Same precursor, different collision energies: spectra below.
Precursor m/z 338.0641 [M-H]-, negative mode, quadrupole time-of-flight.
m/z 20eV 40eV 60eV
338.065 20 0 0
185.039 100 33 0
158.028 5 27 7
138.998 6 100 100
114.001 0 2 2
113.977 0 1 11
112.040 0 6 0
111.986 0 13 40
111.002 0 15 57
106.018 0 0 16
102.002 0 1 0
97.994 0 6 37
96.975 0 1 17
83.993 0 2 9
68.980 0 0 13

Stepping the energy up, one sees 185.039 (C7H9N2O2S-) lose its lead to 138.998 (C5H3N2OS-).
1. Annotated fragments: 185.039 C7H9N2O2S-, 158.028 C6H8NO2S-, 138.998 C5H3N2OS-, 111.986 C4H2NOS-, 111.002 C4H3N2S-, 97.994 C3H2N2S-, 68.980 C3HS-
2. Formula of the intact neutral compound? C14H17N3O3S2
3. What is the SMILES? CCOC(=O)Cc1csc(NC(=O)NCCc2cccs2)n1
